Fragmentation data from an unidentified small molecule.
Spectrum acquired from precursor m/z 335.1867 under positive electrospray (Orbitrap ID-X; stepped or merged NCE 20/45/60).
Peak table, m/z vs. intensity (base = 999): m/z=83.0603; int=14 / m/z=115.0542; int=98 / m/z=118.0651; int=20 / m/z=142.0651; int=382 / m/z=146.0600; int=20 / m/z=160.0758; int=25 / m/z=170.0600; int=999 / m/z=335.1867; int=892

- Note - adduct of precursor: [M+H]+
- Which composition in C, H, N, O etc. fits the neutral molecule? C20H22N4O
- 2D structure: Cn1cncc1C1CCN(C(=O)c2ccc(-n3cccc3)cc2)CC1
